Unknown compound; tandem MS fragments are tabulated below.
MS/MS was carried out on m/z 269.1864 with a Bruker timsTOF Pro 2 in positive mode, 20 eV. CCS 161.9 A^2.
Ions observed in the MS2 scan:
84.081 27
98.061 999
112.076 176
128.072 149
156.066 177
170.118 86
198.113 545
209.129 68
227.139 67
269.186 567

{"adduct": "[M+H]+", "neutral_mass": "268.1787", "formula": "C14H24N2O3", "rdbe": "4", "groups": "ester, urea, piperidine, pyrrolidine", "smiles": "CC(C)OC(=O)C1CCN(C(=O)N2CCCC2)CC1"}
